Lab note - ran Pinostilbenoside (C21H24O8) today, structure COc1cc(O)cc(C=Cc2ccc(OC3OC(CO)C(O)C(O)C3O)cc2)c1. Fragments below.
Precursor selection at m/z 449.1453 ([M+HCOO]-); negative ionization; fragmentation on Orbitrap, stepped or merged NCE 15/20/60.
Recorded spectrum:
major (30-100%)	225.0550, 241.0863
moderate (5-30%)	44.9980, 226.0629, 403.1380
minor (0-5%)	197.0604, 239.0705, 240.0784
